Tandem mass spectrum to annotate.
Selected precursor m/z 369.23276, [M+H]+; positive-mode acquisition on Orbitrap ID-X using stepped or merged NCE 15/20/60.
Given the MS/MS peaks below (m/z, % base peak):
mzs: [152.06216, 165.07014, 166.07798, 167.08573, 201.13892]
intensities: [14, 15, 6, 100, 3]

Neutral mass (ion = [M+H]+): 369.23276 - 1.0073 = 368.2255 Da.
Of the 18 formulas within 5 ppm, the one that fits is C26H28N2 (+0.6 ppm, RDBE 14).
Reading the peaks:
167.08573 C13H11+, loss of C13H18N2
166.07798 C13H10+, loss of C13H19N2
165.07014 C13H9+, loss of C13H20N2
Structure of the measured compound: cinnarizine, C26H28N2, C(=Cc1ccccc1)CN1CCN(C(c2ccccc2)c2ccccc2)CC1.
What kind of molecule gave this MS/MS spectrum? Diphenylmethanes
